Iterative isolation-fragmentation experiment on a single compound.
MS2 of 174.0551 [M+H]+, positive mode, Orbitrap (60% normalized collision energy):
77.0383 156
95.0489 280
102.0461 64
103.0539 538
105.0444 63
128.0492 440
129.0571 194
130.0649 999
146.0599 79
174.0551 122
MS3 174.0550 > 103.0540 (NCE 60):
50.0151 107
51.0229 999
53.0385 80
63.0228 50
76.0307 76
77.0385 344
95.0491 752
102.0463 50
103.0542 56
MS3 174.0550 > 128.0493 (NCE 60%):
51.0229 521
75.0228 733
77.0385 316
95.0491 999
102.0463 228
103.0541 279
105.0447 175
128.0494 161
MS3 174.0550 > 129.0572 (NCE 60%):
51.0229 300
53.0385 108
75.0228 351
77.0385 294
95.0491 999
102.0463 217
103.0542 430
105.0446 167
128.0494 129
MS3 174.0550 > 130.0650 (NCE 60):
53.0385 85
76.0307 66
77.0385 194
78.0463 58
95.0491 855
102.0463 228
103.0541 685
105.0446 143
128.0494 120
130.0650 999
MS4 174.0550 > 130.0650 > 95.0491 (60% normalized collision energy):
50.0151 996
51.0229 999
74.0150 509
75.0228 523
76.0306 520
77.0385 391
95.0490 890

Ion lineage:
C10H8NO2+ -(CH2O2)-> C9H6N+
C10H8NO2+ -(CHO2)-> C9H7N+
C10H8NO2+ -(CO2)-> C9H8N+
FORMULA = C10H7NO2
SMILES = O=C(O)c1ccc2ncccc2c1
NAME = Quinoline-6-carboxylic acid
